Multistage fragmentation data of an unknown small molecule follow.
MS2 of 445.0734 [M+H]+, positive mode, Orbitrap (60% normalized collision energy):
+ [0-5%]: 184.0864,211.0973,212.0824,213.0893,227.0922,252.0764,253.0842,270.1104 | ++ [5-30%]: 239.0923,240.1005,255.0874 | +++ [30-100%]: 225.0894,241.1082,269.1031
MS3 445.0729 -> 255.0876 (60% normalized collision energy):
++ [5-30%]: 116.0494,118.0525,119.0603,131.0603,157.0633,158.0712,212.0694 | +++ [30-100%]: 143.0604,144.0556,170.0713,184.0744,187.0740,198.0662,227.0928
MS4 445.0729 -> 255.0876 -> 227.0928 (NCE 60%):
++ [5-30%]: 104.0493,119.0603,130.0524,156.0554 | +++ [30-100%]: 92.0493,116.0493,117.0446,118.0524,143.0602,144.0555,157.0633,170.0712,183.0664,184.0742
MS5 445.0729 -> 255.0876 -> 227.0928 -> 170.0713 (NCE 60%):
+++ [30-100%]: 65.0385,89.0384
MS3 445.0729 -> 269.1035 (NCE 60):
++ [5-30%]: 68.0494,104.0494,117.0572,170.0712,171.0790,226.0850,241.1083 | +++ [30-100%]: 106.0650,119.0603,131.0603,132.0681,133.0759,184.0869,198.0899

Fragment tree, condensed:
C20H18ClN4O4S+ -(C7H7ClO2S)-> C13H11N4O2+ -(CO)-> C12H11N4O+
C20H18ClN4O4S+ -(C6H5ClO2S)-> C14H13N4O2+
What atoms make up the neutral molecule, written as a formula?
C20H17ClN4O4S
Structure, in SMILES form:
COc1ccc2nc(-c3ccc(OC)c(NS(=O)(=O)c4ccccc4Cl)c3)cn2n1
